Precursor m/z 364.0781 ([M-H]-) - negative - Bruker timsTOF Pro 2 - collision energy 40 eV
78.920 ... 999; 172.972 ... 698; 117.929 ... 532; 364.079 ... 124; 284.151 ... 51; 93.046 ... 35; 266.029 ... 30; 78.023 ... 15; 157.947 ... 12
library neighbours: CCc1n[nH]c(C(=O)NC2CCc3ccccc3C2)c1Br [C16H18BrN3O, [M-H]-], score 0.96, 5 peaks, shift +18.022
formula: C15H20BrN5O
diagnostic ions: 78.920 = bromide
name: 4-bromo-N-(3-cyclopentyl-1-methyl-1H-pyrazol-5-yl)-3-ethyl-1H-pyrazole-5-carboxamide
smiles: CCc1n[nH]c(C(=O)Nc2cc(C3CCCC3)nn2C)c1Br
